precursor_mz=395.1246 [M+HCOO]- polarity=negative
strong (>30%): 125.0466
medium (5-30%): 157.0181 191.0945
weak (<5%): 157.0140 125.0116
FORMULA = C15H19ClN6O2
FRAGMENTS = 191.0945 C9H11N4O-; 157.0181 C6H6ClN2O-; 125.0466 C4H5N4O-
SMILES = Cn1cc(Cl)cc1C(=O)N1CCC(n2cnc(C(N)=O)c2N)CC1
INSTRUMENT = Bruker timsTOF Pro 2
COLLISION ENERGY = 40 eV
CCS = 195.6
